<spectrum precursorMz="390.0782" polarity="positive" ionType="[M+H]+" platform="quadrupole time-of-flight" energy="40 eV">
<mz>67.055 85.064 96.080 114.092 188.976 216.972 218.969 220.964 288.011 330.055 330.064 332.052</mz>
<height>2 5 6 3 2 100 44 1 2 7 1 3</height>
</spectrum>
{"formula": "C16H20ClNO6S", "groups": "carboxylic acid, amide, benzene ring, aryl chloride", "smiles": "CS(=O)(=O)c1ccc(Cl)c(C(=O)N(CCC(=O)O)CC2CCCO2)c1"}
